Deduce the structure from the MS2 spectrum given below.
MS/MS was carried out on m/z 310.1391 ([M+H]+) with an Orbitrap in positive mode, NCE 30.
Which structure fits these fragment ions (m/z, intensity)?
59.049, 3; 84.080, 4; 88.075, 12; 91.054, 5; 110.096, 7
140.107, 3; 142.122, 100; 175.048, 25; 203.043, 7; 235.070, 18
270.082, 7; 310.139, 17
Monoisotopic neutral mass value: 309.1311. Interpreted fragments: 235.070 C12H12FN2S+, 142.122 C8H16NO+, 140.107 C8H14NO+, 110.096 C7H12N+, 91.054 C7H7+, 88.075 C4H10NO+, 84.080 C5H10N+, 59.049 C3H7O+. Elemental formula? C15H20FN3OS. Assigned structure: COCCN1CCC(Nc2nc3cccc(F)c3s2)CC1.
